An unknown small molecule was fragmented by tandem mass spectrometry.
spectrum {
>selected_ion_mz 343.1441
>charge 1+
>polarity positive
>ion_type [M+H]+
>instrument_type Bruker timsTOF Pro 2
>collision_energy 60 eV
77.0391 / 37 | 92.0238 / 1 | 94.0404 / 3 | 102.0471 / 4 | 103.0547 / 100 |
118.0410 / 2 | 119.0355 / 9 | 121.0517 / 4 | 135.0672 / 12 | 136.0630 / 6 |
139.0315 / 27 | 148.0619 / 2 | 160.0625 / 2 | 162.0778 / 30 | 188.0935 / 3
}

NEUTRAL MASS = 342.1360
DIAGNOSTIC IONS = 77.0391 = phenyl
FORMULA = C17H19ClN6
RDBE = 11
SMILES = CC(c1ccccc1Cl)N1CCN(c2ncnc3nc[nH]c23)CC1
